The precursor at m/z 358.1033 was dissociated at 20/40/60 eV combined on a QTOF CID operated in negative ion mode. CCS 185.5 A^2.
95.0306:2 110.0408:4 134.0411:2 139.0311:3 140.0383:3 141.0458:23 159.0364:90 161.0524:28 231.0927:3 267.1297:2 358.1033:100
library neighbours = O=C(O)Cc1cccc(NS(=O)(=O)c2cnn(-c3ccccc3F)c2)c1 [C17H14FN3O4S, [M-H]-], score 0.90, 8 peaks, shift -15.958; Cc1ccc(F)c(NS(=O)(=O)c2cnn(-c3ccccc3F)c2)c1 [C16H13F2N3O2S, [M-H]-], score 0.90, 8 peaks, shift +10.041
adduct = [M-H]-
formula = C18H18FN3O2S
fragments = 161.0524 C9H6FN2-, 159.0364 C9H4FN2-, 141.0458 C9H5N2-
name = 1-(2-fluorophenyl)-N-[2-(propan-2-yl)phenyl]-1H-pyrazole-4-sulfonamide
smiles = n1cc(S(=O)(=O)Nc2ccccc2C(C)C)cn1-c1ccccc1F
